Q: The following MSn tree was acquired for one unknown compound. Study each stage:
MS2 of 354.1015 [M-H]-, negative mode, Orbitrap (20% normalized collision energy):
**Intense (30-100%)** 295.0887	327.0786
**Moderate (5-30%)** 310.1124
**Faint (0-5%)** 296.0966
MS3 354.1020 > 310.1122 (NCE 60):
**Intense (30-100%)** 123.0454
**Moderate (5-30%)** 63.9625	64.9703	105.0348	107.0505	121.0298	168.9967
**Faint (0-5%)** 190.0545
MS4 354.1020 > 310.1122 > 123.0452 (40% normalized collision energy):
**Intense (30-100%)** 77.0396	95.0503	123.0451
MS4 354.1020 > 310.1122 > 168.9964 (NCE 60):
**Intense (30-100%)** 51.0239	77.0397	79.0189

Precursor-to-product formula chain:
C16H20NO6S- -(CO2)-> C15H20NO4S- -(C8H13NO2S)-> C7H7O2-
C16H20NO6S- -(CO2)-> C15H20NO4S- -(C8H15NO)-> C7H5O3S-
1. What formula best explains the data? C16H21NO6S
2. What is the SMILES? COc1ccc(CC(=O)O)cc1S(=O)(=O)N1CCC2(CCO2)CC1
